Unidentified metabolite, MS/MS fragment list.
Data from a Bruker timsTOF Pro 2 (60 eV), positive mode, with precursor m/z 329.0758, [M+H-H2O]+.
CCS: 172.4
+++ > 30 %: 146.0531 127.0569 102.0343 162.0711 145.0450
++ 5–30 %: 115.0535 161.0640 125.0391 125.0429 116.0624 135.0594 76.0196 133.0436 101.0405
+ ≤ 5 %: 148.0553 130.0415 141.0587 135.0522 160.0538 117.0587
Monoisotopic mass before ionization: 346.0787. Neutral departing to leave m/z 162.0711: C7H5NO2S. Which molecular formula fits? C17H15FN2O3S. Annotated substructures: alcohol; nitrile; sulfonamide; benzene ring; pyrrolidine; aryl fluoride. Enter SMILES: C1(c2ccc(F)cc2)CC(O)CN1S(=O)(=O)c1ccc(C#N)cc1.
